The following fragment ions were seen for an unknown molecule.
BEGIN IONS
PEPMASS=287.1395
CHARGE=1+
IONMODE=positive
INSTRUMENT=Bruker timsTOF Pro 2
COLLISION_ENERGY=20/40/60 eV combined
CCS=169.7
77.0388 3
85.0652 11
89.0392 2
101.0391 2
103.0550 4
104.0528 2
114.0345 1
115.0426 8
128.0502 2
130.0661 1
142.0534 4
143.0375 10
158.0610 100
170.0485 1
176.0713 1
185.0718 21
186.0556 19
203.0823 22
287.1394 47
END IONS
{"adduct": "[M+H]+", "formula": "C16H18N2O3", "smiles": "COc1ccc2nc(C(=O)NC3(C)CCOC3)ccc2c1"}
